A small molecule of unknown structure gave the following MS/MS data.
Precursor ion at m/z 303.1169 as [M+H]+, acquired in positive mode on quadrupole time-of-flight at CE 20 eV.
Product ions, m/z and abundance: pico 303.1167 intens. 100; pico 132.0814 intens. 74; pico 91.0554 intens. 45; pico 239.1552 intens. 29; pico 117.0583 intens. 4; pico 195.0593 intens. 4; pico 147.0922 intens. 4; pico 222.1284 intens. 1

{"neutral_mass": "302.1089", "fragments": "195.0593 C9H11N2OS+; 147.0922 C9H11N2+; 132.0814 C9H10N+; 117.0583 C8H7N+; 91.0554 C7H7+", "formula": "C16H18N2O2S", "rdbe": "9", "smiles": "O=S(=O)(Cc1ccccc1)NCC1(c2ccccn2)CC1"}
